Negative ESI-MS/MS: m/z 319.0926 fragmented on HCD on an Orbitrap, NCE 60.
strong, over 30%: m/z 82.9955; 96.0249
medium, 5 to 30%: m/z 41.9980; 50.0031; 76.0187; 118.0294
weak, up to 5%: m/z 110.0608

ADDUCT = [M-H]-
FORMULA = C16H17FN2O2S
SMILES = O=C(NC(c1cccs1)C1CCOCC1)c1cncc(F)c1
